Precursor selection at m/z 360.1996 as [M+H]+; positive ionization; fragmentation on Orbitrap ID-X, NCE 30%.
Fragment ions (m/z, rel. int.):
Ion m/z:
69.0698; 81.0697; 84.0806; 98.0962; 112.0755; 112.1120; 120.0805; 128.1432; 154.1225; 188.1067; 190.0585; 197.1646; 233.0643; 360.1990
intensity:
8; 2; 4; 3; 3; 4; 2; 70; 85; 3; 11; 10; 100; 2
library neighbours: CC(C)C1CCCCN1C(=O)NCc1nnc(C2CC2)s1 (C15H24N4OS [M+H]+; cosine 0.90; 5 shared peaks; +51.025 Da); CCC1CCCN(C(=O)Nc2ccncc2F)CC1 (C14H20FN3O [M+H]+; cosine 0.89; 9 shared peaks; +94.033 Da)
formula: C16H24F3N5O
smiles: CC1(C)CCCN(C(=O)NCCNc2nccc(C(F)(F)F)n2)CC1
